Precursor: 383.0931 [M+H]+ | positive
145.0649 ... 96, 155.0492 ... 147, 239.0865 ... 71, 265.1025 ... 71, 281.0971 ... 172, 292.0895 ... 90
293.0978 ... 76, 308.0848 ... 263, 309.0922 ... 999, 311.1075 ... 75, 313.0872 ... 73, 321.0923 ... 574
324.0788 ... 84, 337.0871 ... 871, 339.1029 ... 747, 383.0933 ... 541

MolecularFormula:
C24H14O5
Predicted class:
Benzopyrans / 1-benzopyrans
Compound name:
Resorcinolnaphthalein
Annotation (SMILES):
O=C1OC2(c3ccc(O)cc3Oc3cc(O)ccc32)c2cccc3cccc1c23
Which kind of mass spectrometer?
Orbitrap ID-X
CE:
60% (normalized)
